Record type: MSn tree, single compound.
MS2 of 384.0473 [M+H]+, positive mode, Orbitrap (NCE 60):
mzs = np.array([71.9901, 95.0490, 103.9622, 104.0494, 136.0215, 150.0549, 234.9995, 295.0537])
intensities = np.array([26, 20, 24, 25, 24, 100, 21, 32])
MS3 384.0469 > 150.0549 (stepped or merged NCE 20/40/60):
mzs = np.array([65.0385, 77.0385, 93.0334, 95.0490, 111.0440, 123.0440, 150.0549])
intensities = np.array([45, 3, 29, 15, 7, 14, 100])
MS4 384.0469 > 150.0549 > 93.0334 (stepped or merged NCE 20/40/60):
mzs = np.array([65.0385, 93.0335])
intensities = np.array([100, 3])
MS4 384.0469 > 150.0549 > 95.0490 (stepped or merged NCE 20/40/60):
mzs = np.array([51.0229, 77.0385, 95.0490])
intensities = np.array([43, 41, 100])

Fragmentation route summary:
C18H14N3O3S2+ -(C10H6N2OS2)-> C8H8NO2+ -(C2H3NO)-> C6H5O+
C18H14N3O3S2+ -(C10H6N2OS2)-> C8H8NO2+ -(C2HNO)-> C6H7O+
FORMULA: C18H13N3O3S2
SMILES: O=C1NC(c2ccc3c(c2)OCO3)Nc2c1sc(=S)n2-c1ccccc1
